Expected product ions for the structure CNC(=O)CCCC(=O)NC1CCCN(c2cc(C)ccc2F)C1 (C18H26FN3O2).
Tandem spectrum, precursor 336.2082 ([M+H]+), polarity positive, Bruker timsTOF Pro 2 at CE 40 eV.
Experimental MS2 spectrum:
<pre>
[100.076,267]
[128.071,85]
[136.056,64]
[138.072,66]
[138.092,52]
[150.072,25]
[164.088,102]
[177.095,28]
[190.102,24]
[192.119,1000]
</pre>
